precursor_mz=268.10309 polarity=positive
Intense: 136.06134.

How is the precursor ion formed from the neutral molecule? [M+H]+. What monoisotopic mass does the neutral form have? 267.0968. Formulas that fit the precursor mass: C10H21NO3S2 (-1.8 ppm), C8H15F2N5OS (-2.7 ppm), C10H13N5O4 (-3.5 ppm), C9H16F2N3O2P (+3.7 ppm); 9 CHNOPSFCl formulas within 5 ppm. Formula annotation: C10H13N5O4. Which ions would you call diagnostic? 136.06134 = protonated adenine. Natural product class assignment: Carbohydrates / Nucleosides. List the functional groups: alcohol, imidazole, pyrimidine. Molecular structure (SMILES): C1(CO)OC(n2cnc3c(N)ncnc32)C(O)C1O. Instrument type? Orbitrap ID-X. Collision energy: 30% (normalized).
